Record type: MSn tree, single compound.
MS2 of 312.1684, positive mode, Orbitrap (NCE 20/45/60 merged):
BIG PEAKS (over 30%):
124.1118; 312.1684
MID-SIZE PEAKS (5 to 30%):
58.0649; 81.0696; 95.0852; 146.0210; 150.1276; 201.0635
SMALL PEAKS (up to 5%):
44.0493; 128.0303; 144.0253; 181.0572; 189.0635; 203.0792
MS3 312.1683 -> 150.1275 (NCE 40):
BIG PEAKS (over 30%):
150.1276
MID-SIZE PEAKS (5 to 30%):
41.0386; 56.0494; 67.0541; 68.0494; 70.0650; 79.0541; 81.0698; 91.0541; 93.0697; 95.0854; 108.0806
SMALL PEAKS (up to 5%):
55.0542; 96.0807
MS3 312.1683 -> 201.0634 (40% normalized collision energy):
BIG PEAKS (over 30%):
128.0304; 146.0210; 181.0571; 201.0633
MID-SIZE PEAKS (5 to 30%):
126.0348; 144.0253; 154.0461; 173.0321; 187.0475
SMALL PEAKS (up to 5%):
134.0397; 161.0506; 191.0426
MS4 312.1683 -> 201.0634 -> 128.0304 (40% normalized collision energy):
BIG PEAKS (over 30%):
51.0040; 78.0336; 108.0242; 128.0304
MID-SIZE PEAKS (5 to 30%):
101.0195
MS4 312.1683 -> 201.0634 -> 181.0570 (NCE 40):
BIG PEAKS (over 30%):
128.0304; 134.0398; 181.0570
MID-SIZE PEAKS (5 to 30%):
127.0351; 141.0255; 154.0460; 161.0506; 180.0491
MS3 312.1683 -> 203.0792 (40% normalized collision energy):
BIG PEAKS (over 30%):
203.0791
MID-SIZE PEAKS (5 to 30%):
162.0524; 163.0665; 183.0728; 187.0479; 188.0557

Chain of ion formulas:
C16H21F3N3+ -(C6H5F3N2)-> C10H16N+
C16H21F3N3+ -(C7H13N)-> C9H8F3N2+ -(C3H4FN)-> C6H4F2N+
C16H21F3N3+ -(C7H13N)-> C9H8F3N2+ -(FH)-> C9H7F2N2+
C16H21F3N3+ -(C7H11N)-> C9H10F3N2+
Precursor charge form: [M+H]+. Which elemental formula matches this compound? C16H20F3N3. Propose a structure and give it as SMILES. C1CC2CN(C3CN(c4ncccc4C(F)(F)F)C3)CC2C1.
